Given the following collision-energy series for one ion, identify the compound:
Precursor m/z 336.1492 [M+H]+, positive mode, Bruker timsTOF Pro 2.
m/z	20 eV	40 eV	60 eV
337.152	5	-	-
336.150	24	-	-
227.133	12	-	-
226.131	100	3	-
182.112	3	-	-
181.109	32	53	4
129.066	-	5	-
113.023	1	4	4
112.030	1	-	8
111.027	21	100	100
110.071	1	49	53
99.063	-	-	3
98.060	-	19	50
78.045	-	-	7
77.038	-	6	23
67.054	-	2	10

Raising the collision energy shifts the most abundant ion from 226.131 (C9H16N5O2+) to 111.027 (C6H7S+).
- List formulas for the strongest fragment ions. 226.131 C9H16N5O2+; 181.109 C8H13N4O+; 111.027 C6H7S+; 110.071 C5H8N3+; 98.060 C5H8NO+
- Which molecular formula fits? C15H21N5O2S
- Identify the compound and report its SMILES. CC(NC(=O)CN1CCOC(c2nncn2C)C1)c1cccs1
